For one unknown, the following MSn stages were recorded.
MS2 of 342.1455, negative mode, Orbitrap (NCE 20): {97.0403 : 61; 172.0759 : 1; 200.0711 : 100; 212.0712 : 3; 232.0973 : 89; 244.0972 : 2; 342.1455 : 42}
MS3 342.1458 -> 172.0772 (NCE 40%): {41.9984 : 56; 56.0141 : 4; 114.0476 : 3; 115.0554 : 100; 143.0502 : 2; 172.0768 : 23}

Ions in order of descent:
C18H20N3O4- -(C7H10N2O3)-> C11H10NO-
- PRECURSOR_TYPE: [M-H]-
- Elemental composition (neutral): C18H21N3O4
- Give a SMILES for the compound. COC(=O)C(Cc1c[nH]n(C)c1=O)NC(=O)C1Cc2ccccc2C1
